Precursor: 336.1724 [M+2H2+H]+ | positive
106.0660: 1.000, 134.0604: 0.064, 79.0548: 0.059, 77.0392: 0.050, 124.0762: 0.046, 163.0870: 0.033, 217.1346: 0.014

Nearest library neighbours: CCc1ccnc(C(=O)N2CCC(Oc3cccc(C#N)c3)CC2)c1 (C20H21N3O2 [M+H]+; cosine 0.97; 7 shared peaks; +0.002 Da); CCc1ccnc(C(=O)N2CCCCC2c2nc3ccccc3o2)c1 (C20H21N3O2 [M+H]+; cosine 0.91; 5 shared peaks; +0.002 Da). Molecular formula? C17H21N3O2S. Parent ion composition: C17H26N3O2S+. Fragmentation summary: 106.0660 C7H8N+; 79.0548 C6H7+; 77.0392 C6H5+. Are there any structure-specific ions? 77.0392 = phenyl. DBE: 9. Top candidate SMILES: C(#N)c1cc(S(N)(=O)=O)ccc1N1CCCC2(CC=CCC2)C1. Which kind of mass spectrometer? Bruker timsTOF Pro 2. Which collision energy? 40 eV. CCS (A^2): 183.8.
